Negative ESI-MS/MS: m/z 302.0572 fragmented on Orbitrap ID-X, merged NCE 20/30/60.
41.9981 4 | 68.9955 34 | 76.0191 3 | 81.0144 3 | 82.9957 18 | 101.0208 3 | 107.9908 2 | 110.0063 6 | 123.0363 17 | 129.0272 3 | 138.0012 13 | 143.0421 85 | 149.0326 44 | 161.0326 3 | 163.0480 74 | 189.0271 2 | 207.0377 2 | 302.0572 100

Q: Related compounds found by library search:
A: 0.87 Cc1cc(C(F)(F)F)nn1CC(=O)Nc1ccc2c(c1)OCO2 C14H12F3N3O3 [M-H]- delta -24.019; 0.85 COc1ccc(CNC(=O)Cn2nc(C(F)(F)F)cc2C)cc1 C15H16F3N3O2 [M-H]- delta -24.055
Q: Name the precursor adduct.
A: [M-H]-
Q: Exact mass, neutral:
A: 303.0653
Q: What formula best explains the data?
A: C12H12F3N3OS
Q: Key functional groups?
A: amide; thiophene; pyrazole; trifluoromethyl
Q: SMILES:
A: Cc1cc(C(F)(F)F)nn1CC(=O)NCc1cccs1
Q: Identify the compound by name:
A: 2-[5-methyl-3-(trifluoromethyl)-1H-pyrazol-1-yl]-N-(2-thienylmethyl)acetamide
